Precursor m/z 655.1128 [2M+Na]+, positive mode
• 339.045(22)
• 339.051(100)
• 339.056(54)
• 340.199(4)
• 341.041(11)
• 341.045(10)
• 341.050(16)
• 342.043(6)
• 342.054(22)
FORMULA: C16H13ClN2O3
INSTRUMENT: Bruker timsTOF Pro 2
COLLISION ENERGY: 20 eV
CCS: 263.7
